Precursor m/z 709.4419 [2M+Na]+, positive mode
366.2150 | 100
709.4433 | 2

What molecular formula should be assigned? C20H29N3O2. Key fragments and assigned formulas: 366.2150 C20H29N3NaO2+. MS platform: Bruker timsTOF Pro 2. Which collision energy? stepped 20/40/60 eV. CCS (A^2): 274.7.
